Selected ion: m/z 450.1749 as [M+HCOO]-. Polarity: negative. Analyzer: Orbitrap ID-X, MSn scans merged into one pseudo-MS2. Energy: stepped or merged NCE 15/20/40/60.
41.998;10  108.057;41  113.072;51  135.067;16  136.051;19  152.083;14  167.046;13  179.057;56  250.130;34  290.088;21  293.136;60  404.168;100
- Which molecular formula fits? C17H23N7O5
- Exercise: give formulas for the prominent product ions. 404.168 C17H22N7O5-, 290.088 C12H12N5O4-, 136.051 C6H6N3O-, 113.072 C5H9N2O-, 108.057 C5H6N3-
- Informative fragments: 41.998 = cyanate
- Moieties: amide, imide, urea, pyrrolidine, imidazole
- Molecule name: Taltirelin
- Inferred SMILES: CN1C(=O)CC(C(=O)NC(Cc2cnc[nH]2)C(=O)N2CCCC2C(N)=O)NC1=O
